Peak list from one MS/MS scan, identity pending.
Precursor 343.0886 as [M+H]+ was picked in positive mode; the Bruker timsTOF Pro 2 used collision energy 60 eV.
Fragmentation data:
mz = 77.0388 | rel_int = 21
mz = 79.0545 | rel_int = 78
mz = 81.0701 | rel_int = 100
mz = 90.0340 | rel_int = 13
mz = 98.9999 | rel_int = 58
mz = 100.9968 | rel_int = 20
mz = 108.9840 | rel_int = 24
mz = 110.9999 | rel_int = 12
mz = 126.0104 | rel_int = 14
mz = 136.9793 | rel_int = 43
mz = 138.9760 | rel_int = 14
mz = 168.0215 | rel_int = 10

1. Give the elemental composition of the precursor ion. C15H20ClN2O3S+
2. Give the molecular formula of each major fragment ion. 136.9793 C7H2ClO+; 81.0701 C6H9+; 79.0545 C6H7+
3. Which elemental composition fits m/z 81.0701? C6H9+
4. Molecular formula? C15H19ClN2O3S
5. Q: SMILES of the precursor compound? CN(C)S(=O)(=O)c1cc(C(=O)NC2(C)CC=CC2)ccc1Cl
